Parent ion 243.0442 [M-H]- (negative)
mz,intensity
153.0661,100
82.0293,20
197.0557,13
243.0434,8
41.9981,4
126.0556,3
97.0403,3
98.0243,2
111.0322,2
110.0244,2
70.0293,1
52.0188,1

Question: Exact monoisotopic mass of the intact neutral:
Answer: 244.0518
Question: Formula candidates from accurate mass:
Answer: C8H14ClFO5 (+0.4 ppm), C9H12N2O4S (-1.2 ppm), C9H18ClFS2 (-3.2 ppm); 14 CHNOPSFCl formulas within 5 ppm
Question: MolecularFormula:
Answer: C9H12N2O4S
Question: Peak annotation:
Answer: 197.0557 C8H9N2O4-; 153.0661 C7H9N2O2-; 82.0293 C4H4NO-; 41.9981 CNO-
Question: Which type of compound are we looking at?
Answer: Organic acids and derivatives > Carboxylic acids and derivatives > Amino acids, peptides, and analogues
Question: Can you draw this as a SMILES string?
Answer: O=C1CCC(C(=O)N2CSCC2C(=O)O)N1
Question: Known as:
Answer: Pidotimod
Question: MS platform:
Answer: Orbitrap ID-X
Question: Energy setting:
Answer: merged NCE 15/20/60
